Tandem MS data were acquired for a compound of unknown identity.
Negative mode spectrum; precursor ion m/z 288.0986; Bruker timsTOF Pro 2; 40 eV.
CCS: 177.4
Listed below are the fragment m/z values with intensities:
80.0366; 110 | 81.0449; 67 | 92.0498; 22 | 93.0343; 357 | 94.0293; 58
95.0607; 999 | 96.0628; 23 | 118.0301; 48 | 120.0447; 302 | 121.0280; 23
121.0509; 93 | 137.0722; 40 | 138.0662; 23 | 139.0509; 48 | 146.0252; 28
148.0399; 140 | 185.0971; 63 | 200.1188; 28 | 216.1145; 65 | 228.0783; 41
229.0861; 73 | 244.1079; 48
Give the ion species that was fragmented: [M-H]-
Which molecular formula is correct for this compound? C14H15N3O4
What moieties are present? carboxylic acid; amide; furan; imidazole
Translate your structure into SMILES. c12ccoc1CCN(C(=O)c1cnc(C)n1C)C2C(=O)O
